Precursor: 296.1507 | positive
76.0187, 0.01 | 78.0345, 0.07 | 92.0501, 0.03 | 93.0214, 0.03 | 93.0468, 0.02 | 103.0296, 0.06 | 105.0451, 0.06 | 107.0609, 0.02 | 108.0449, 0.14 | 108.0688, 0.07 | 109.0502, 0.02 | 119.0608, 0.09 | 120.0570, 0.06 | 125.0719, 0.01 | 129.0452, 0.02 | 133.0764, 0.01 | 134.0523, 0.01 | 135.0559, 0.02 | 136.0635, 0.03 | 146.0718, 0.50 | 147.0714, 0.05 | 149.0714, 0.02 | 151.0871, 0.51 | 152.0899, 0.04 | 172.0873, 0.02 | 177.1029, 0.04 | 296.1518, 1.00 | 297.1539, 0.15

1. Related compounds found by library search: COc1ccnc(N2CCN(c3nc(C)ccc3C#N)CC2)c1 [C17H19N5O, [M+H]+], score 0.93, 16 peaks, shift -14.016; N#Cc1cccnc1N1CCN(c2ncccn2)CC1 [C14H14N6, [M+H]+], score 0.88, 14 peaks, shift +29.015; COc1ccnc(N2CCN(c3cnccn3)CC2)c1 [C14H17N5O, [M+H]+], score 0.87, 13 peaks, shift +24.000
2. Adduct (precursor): [M+H]+
3. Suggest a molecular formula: C16H17N5O
4. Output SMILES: COc1ccnc(N2CCN(c3ncccc3C#N)CC2)c1
5. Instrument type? Bruker timsTOF Pro 2
6. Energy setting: 20/40/60 eV combined
7. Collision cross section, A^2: 169.2
